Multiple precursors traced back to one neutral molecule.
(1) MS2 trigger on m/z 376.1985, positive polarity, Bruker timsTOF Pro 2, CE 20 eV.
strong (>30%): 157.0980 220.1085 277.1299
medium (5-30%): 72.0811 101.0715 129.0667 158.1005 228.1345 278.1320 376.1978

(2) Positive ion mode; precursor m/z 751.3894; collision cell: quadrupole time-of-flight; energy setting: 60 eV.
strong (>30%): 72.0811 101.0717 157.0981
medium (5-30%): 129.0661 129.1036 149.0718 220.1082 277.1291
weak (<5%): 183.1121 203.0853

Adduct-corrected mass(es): 375.1912 from 376.1985 as [M+H]+, 375.1911 from 751.3894 as [2M+H]+.
Q: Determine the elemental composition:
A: C18H25N5O4
Q: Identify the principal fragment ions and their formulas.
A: from the [2M+H]+ precursor, 277.1291 C13H17N4O3+, 157.0981 C7H13N2O2+, 129.0661 C5H9N2O2+, 101.0717 C4H9N2O+, 72.0811 C4H10N+
Q: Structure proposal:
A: COc1ccccc1-c1noc(C(C)NC(=O)CNC(=O)C(N)C(C)C)n1
Q: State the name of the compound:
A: (2S)-2-amino-N-[({1-[3-(2-methoxyphenyl)-1,2,4-oxadiazol-5-yl]ethyl}carbamoyl)methyl]-3-methylbutanamide
